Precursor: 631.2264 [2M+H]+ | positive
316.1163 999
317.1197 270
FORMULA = C15H16F3NO3
INSTRUMENT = Bruker timsTOF Pro 2
COLLISION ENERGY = 20 eV
CCS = 231.7
